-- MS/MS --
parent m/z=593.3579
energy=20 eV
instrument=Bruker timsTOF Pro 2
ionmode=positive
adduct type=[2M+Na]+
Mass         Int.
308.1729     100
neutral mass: 285.1841
formula: C17H23N3O
fragments: 308.1729 C17H23N3NaO+
